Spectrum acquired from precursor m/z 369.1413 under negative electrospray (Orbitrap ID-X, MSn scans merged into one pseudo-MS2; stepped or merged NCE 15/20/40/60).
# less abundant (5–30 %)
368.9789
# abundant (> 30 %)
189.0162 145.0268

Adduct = [M+Cl]-
Candidate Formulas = C18H26N2O2S (+1.2 ppm), C10H22N8O5 (+1.7 ppm), C17H31ClO2S (-4.3 ppm), C15H24F2N2O4 (+4.4 ppm); 18 CHNOPSFCl formulas within 5 ppm
Formula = C18H26N2O2S
Smiles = Cc1ccccc1C1CC(C)N(S(=O)(=O)CC(C)(C)CC#N)C1
